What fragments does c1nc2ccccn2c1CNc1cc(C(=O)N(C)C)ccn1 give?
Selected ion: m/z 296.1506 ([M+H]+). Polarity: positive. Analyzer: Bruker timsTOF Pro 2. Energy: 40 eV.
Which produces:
Product m/z	abundance	annotation
78.0339	8	C5H4N+
107.0605	2	C6H7N2+
119.0607	30	C7H7N2+
121.0762	4	C7H9N2+
131.0608	100	C8H7N2+
145.0757	3
149.0716	5	C8H9N2O+
159.0556	3	C9H7N2O+
178.0983	9	C9H12N3O+
192.1136	3
202.0979	19
223.0981	3	C13H11N4+
